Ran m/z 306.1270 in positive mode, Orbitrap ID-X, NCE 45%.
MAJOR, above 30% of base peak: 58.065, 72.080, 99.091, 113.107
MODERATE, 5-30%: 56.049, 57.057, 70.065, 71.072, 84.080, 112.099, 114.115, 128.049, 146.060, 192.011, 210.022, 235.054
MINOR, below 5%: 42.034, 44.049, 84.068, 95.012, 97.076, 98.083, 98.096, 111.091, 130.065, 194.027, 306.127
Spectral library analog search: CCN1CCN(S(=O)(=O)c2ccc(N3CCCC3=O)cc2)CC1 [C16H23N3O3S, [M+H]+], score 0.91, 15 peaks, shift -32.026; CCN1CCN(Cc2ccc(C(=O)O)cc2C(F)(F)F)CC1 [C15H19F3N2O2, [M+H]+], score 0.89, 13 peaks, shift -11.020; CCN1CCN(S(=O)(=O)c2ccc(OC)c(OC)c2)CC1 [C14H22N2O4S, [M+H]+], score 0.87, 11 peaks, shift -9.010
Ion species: [M+H]+
Formula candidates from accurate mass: C15H19N3O2S (-0.2 ppm), C15H16F5N (-1.9 ppm), C12H20FN3O3S (-4.0 ppm), C10H19F4N3OS (+4.0 ppm), C17H20ClNO2 (+4.8 ppm); 22 CHNOPSFCl formulas within 5 ppm
Which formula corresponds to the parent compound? C15H19N3O2S
Can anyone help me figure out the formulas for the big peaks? 235.054 C11H11N2O2S+; 192.011 C9H6NO2S+; 114.115 C6H14N2+; 113.107 C6H13N2+; 99.091 C5H11N2+; 72.080 C4H10N+; 58.065 C3H8N+; 57.057 C3H7N+
Structure, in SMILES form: CCN1CCN(S(=O)(=O)c2cccc3cccnc23)CC1
